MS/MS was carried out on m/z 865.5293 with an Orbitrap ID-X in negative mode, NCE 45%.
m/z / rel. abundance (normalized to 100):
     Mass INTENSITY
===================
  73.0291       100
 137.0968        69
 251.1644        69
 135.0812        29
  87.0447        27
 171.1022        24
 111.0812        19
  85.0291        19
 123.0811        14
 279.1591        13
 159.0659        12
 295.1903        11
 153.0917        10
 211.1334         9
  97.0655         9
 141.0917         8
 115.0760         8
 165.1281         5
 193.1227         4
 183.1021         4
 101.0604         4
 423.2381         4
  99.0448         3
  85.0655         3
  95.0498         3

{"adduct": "[M-H]-", "formula": "C47H78O14", "class": "Fatty Acyls / Fatty acids and conjugates", "np_class": "Polyketides / Polyethers", "smiles": "COC1CCC(OC2CC(C3(C)CCC4(CC(O)C(C)C(C(C)C=C(C)C(=O)C(C)CC(C)C(=O)O)O4)O3)OC3(OC(C4OC(O)(CO)C(C)CC4C)CC3C)C2C)OC1C", "name": "Dianemycin"}
